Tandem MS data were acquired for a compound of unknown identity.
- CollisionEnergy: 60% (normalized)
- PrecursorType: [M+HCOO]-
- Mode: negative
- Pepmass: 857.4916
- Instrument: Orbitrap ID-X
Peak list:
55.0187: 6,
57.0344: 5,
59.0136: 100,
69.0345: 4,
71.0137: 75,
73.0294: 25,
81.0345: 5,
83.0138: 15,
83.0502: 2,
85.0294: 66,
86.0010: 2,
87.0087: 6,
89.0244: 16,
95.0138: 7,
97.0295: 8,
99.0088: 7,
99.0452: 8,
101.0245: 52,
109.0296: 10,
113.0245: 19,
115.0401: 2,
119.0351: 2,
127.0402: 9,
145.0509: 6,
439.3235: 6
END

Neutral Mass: 812.4922
Precursor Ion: C44H73O16-
Fragments: 101.0245 C4H5O3-, 85.0294 C4H5O2-, 73.0294 C3H5O2-, 71.0137 C3H3O2-, 59.0136 C2H3O2-
Diagnostic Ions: 113.0245 = hexuronic-acid or hexose ring fragment; 59.0136 = acetate or sugar cross-ring ion
Formula: C43H72O14
Rdbe: 8
Class: Lipids and lipid-like molecules / Prenol lipids
Np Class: Terpenoids > Triterpenoids > Oleanane triterpenoids
Groups: alcohol, methoxy, glycoside
Smiles: COC1C=C2C3CC(C)(C)CCC3(CO)C(O)CC2(C)C2(C)CCC3C(C)(CO)C(OC4OC(C)C(O)C(OC5OC(CO)C(O)C(O)C5O)C4O)CCC3(C)C12
